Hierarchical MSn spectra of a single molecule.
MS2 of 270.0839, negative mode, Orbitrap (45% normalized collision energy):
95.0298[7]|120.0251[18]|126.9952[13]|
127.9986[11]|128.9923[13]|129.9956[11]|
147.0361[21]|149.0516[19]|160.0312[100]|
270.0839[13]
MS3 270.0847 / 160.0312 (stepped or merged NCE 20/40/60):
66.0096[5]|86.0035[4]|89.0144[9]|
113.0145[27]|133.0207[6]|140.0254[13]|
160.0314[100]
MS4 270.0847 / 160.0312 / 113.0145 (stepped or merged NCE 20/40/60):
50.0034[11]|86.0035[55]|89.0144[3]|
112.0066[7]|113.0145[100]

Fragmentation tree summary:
C15H10F2N3-, minus C7H7F gives C8H3FN3-, minus CH2FN gives C7HN2-
Question: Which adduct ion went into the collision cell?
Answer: [M-H]-
Question: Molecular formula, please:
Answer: C15H11F2N3
Question: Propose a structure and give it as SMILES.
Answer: Fc1ccc(CNc2ncnc3ccc(F)cc23)cc1
Question: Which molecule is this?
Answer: Spautin-1
